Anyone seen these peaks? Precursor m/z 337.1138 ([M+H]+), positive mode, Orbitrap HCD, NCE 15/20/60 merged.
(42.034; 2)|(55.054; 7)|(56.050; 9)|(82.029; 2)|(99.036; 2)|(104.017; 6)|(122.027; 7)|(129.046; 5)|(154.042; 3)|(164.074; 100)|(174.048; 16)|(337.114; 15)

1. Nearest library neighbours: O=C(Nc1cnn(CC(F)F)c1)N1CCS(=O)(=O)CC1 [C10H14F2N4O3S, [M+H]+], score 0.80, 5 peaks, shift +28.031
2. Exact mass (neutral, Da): 336.1068
3. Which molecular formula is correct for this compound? C12H18F2N4O3S
4. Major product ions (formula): 174.048 C6H6F2N3O+, 164.074 C6H14NO2S+, 122.027 C3H8NO2S+, 104.017 C3H6NOS+, 56.050 C3H6N+, 55.054 C4H7+
5. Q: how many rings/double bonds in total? 5
6. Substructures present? sulfone, urea, pyrazole
7. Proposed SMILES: CC1CCN(C(=O)Nc2cnn(CC(F)F)c2)CCS1(=O)=O
